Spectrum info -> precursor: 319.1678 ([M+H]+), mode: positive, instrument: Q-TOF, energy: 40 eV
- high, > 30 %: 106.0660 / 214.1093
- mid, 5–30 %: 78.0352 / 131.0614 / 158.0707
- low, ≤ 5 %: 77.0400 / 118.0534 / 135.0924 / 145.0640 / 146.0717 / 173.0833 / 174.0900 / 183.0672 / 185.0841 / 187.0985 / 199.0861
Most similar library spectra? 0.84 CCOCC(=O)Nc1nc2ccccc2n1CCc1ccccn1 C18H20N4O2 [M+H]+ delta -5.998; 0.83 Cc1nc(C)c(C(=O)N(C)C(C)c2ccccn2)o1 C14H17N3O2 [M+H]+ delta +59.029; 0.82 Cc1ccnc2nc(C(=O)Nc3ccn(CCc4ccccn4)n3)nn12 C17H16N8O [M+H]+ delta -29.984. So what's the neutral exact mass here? 318.1593. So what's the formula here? C18H18N6. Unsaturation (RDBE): 13. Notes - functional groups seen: benzene ring, pyridine, pyrimidine. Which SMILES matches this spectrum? Cc1nc2c3ccccc3nc(N(C)C(C)c3ccccn3)n2n1.
